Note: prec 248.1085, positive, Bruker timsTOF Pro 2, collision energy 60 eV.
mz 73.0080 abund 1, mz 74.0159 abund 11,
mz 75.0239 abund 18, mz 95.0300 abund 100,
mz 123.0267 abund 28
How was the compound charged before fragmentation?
[M+H-NH3]+
Possible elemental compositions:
C14H17FN2O2 (+1.4 ppm), C13H22ClFO2 (-5.5 ppm), C14H20N2OS (-7.0 ppm), C9H20N4O3S (+8.2 ppm); 13 CHNOPSFCl formulas within 10 ppm
Determine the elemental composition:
C14H17FN2O2
Interpreted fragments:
95.0300 C6H4F+
Structural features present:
amide, benzene ring, aryl fluoride
Annotated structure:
c1cc(C(=O)N(CC(N)=O)C2CCCC2)ccc1F
Putative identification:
2-[N-cyclopentyl-1-(4-fluorophenyl)formamido]acetamide
